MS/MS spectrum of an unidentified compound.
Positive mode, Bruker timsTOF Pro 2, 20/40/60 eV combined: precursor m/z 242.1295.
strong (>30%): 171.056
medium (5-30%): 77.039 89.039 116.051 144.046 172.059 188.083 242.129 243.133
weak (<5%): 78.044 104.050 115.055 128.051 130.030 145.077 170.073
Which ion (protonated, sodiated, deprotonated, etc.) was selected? [M+H]+
Molecular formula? C14H15N3O
Any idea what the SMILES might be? O=C(NCC1CC1)c1c[nH]nc1-c1ccccc1
